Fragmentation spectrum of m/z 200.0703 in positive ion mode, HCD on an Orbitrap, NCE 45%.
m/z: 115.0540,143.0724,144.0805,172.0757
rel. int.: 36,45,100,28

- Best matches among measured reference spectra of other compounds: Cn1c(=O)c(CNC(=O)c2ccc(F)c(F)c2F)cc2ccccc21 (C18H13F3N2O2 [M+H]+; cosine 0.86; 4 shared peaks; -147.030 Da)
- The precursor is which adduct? [M+H-H2O]+
- What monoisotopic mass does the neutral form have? 217.0739
- Formula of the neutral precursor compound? C12H11NO3
- Which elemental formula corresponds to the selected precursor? C12H10NO2+
- Which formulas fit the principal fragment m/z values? 172.0757 C11H10NO+; 144.0805 C10H10N+; 143.0724 C10H9N+
- Please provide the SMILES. Cc1cc(C)c2[nH]cc(C(=O)O)c(=O)c2c1
